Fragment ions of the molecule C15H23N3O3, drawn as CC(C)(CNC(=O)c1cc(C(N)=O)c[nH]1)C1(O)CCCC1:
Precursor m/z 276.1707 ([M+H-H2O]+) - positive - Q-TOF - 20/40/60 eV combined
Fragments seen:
- BIG PEAKS (above 30% of base peak): 137.036
- MID-SIZE PEAKS (5-30%): 276.171, 166.062, 94.029
- SMALL PEAKS (below 5%): 120.008, 109.040
CCS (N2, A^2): 169.3
